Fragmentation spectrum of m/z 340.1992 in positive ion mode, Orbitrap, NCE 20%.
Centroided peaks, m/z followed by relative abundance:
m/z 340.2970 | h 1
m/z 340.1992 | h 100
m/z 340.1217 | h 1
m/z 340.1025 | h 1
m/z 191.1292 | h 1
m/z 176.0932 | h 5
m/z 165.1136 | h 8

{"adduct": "[M+H]+", "formula": "C16H21N9", "smiles": "N1(c2nccn3c(C)nnc23)CCN(c2nccc(NCC)n2)CC1", "name": "N-ethyl-2-(4-{3-methyl-[1,2,4]triazolo[4,3-a]pyrazin-8-yl}piperazin-1-yl)pyrimidin-4-amine"}
